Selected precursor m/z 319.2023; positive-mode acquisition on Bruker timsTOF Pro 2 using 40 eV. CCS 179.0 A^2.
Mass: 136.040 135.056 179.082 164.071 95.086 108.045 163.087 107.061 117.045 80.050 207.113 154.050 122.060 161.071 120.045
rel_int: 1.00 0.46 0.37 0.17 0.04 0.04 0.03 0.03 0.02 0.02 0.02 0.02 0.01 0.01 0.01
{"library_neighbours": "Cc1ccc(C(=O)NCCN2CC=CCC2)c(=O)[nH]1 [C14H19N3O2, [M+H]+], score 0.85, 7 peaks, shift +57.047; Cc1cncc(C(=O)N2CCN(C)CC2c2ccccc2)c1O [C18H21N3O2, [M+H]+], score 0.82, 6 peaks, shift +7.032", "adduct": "[M+H]+", "candidate_formulas": "C11H26N8OS (0.0 ppm), C15H27FN2O4 (-1.5 ppm), C18H26N2O3 (+2.1 ppm), C17H31ClO3 (-3.6 ppm), C13H24F2N6O (-9.2 ppm); 17 CHNOPSFCl formulas within 10 ppm", "formula": "C18H26N2O3", "smiles": "CCOc1nc(C)ccc1C(=O)N1CCOCC12CCCCC2", "name": "1-(2-ethoxy-6-methylpyridine-3-carbonyl)-4-oxa-1-azaspiro[5.5]undecane"}
